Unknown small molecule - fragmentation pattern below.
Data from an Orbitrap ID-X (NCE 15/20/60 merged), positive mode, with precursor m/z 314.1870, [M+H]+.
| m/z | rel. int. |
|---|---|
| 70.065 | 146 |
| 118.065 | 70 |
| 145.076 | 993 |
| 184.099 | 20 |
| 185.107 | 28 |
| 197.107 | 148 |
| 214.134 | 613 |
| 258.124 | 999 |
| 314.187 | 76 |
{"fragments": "258.124 C14H16N3O2+; 214.134 C13H16N3+; 145.076 C9H9N2+", "neutral_losses": "C4H8 (butene) to 258.124; C5H8O2 (a Boc group, as isobutene + CO2) to 214.134", "formula": "C18H23N3O2", "rdbe": "9", "groups": "carbamate; benzene ring; pyrrolidine; imidazole", "smiles": "CC(C)(C)OC(=O)N1CCCC1c1ncc(-c2ccccc2)[nH]1"}
